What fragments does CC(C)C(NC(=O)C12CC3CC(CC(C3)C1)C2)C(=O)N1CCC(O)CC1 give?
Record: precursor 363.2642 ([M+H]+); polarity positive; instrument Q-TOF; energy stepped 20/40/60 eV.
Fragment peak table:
mz | height %
84.080 | 14
102.091 | 82
135.117 | 100
163.112 | 3
234.185 | 14
262.180 | 24
363.265 | 4
